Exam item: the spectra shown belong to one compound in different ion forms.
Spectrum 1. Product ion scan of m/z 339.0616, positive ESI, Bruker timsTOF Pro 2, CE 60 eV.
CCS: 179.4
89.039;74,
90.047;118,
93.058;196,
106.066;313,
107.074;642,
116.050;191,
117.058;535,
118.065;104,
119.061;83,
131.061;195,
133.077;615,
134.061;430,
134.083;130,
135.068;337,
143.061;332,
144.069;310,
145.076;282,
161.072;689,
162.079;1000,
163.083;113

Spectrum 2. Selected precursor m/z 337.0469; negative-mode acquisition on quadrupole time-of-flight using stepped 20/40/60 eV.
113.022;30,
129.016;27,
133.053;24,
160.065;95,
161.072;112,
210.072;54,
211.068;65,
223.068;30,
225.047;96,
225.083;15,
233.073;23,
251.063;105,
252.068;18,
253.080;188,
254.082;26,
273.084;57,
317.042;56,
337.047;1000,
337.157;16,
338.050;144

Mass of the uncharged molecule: 338.0543 from 339.0616 as [M+H]+, 338.0542 from 337.0469 as [M-H]-.
What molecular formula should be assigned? C15H12F2N2O3S
Peak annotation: from the [M-H]- precursor, 317.042 C15H10FN2O3S-; 161.072 C9H9N2O-; 113.022 C6H3F2-
Enter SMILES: c1c(NS(=O)(=O)c2cccc(F)c2F)ccc2c1CCC(=O)N2
